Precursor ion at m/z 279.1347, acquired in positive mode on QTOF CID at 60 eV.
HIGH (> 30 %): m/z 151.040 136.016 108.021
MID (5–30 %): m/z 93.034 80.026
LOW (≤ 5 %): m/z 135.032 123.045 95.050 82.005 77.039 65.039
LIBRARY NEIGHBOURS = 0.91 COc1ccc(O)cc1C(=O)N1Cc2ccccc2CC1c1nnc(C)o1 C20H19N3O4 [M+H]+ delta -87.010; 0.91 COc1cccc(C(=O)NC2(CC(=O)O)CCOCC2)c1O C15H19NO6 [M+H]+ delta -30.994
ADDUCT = [M+H]+
NEUTRAL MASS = 278.1267
CANDIDATE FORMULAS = C14H18N2O4 (+2.8 ppm), C12H23FN2S2 (-4.5 ppm), C9H18F4N2O3 (+7.4 ppm); 20 CHNOPSFCl formulas within 10 ppm
FORMULA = C14H18N2O4
SMILES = COc1ccc(O)cc1C(=O)N1CCCNC(=O)C1C
